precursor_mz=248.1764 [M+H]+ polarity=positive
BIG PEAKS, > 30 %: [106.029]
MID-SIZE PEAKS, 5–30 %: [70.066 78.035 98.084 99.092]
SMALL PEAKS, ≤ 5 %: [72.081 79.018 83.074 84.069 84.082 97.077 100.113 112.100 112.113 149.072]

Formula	C14H21N3O
Fragments	106.029 C6H4NO+, 99.092 C5H11N2+, 78.035 C5H4N+
Smiles	C1CN(C)CC(C(C)C)N1Cc1ccc(C#N)o1
Instrument	Bruker timsTOF Pro 2
Collision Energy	40 eV
Ccs	161.2
